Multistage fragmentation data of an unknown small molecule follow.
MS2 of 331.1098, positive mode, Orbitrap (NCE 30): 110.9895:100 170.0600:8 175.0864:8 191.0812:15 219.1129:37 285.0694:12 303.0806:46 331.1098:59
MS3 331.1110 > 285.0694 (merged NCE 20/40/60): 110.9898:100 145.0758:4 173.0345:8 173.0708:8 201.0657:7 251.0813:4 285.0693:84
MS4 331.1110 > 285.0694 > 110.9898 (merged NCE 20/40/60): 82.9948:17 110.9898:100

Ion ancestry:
C17H19N2O3S+ -(C2H6O)-> C15H13N2O2S+ -(C10H10N2O)-> C5H3OS+
In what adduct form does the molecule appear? [M+H]+. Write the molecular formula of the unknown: C17H18N2O3S. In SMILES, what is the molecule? C(=O)(Nc1ccc2c(c1)CCCN2C(=O)c1cccs1)OCC.
